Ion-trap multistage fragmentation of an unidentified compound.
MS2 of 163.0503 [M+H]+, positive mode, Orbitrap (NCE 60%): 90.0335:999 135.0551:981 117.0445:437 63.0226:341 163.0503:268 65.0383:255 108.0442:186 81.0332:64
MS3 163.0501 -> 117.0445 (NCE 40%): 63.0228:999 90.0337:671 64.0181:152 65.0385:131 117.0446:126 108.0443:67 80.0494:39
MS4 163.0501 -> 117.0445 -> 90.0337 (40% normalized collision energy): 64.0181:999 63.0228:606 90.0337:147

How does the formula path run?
C8H7N2O2+ -(CH2O2)-> C7H5N2+ -(CHN)-> C6H4N+
Q: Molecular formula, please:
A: C8H6N2O2
Q: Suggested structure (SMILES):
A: O=C(O)c1cccn2ccnc12
